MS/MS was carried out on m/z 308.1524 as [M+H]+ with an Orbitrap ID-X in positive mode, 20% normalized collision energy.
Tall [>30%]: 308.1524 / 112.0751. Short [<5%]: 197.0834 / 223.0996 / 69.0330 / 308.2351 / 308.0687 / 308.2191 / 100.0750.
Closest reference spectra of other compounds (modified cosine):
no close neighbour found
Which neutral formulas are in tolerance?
C16H22ClN3O (-0.1 ppm), C9H21F4N5S (-0.8 ppm), C12H23FN3O3P (-3.2 ppm), C14H26FNOS2 (+3.7 ppm); 11 CHNOPSFCl formulas within 5 ppm
Which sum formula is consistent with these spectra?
C16H22ClN3O
What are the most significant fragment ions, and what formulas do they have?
112.0751 C6H10NO+
Lost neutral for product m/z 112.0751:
C10H13ClN2
Structure, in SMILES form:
O=C(NCCN1CCN(c2ccc(Cl)cc2)CC1)C1CC1
